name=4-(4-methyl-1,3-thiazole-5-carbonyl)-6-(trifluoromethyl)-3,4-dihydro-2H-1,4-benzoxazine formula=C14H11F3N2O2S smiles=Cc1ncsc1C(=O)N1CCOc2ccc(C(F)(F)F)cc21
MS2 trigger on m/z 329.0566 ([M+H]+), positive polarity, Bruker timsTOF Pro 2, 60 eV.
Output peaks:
```
202.047 / 13
188.032 / 28
182.042 / 5
174.053 / 19
168.025 / 5
161.022 / 7
154.047 / 15
133.026 / 19
127.997 / 6
127.036 / 15
126.001 / 100
113.020 / 5
100.021 / 5
99.014 / 17
98.006 / 51
70.995 / 48
```
CCS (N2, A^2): 166.0
